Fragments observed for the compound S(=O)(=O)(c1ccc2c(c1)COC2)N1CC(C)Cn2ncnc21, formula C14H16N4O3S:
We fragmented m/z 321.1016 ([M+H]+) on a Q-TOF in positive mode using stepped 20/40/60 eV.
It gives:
82.040 [0.027]
83.048 [0.055]
84.043 [0.034]
96.056 [0.022]
97.051 [0.141]
108.056 [0.055]
109.054 [0.081]
110.068 [0.060]
123.067 [0.307]
137.083 [0.478]
138.090 [0.354]
321.102 [1.000]
